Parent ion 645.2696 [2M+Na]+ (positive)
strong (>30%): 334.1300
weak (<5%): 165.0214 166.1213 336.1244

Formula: C15H22ClN3O2
Precursor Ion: C30H44Cl2N6NaO4+
Smiles: O=C(NCCCC1CCCCO1)NCc1ccc(Cl)cn1
Name: 3-[(5-chloropyridin-2-yl)methyl]-1-[3-(oxan-2-yl)propyl]urea
Instrument: Bruker timsTOF Pro 2
Collision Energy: stepped 20/40/60 eV
Ccs: 247.1
